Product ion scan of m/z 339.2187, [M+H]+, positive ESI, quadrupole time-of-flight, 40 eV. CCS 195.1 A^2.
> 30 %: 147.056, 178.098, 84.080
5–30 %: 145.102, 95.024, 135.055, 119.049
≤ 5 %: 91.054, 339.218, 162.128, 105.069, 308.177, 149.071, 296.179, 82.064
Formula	C20H26N4O
Diagnostic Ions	91.054 = benzyl/tropylium
Smiles	Cc1ccccc1C1CCN(C(=O)c2cc(C3CCCN3C)n[nH]2)C1
